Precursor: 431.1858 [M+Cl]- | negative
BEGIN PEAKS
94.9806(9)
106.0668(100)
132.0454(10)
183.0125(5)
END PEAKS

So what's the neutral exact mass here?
396.2161
Possible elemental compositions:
C22H28N4O3 (+0.7 ppm), C22H36O2S2 (+1.8 ppm), C12H29FN10O2S (-4.0 ppm), C13H33N8O2PS (-5.3 ppm), C10H25F5N10O (+7.8 ppm); 62 CHNOPSFCl formulas within 10 ppm
Elemental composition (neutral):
C22H28N4O3
List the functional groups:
amide; alcohol; pyridine; piperidine
What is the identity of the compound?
N-({4-hydroxy-1-[2-(4-methylpyridin-3-yl)acetyl]piperidin-4-yl}methyl)-2-(4-methylpyridin-3-yl)acetamide
Any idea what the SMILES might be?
Cc1ccncc1CC(=O)NCC1(O)CCN(C(=O)Cc2cnccc2C)CC1
MS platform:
Bruker timsTOF Pro 2
CE:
60 eV
Collision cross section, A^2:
220.7
